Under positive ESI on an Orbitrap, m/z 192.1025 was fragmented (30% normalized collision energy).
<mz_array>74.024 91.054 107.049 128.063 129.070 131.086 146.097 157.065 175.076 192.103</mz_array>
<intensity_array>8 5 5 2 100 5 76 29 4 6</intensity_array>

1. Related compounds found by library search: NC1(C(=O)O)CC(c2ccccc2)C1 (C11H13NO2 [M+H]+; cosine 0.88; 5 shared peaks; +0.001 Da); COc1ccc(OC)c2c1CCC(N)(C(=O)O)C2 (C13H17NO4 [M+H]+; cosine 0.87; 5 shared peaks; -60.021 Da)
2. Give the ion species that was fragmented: [M+H]+
3. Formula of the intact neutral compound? C11H13NO2
4. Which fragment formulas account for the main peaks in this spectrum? 175.076 C11H11O2+; 157.065 C11H9O+; 146.097 C10H12N+; 131.086 C10H11+; 129.070 C10H9+; 91.054 C7H7+; 74.024 C2H4NO2+
5. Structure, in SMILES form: c1ccccc1C1CCC(C(=O)O)N1
6. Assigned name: (2R,5R)-5-Phenylpyrrolidine-2-carboxylic acid
